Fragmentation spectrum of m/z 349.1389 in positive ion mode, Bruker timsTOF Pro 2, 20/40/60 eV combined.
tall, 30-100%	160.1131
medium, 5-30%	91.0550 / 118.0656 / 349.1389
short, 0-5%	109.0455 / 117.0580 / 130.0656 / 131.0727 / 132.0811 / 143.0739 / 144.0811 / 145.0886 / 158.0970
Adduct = [M+H]+
Neutral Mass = 348.1308
Formula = C18H21FN2O2S
Smiles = C1CCN(c2ccccc2CNS(=O)(=O)Cc2cccc(F)c2)C1
Name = 1-(3-fluorophenyl)-N-{[2-(pyrrolidin-1-yl)phenyl]methyl}methanesulfonamide
